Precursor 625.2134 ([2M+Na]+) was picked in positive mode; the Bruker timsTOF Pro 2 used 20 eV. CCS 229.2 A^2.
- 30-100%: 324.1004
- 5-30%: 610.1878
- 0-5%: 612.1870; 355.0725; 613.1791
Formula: C17H16FNO3
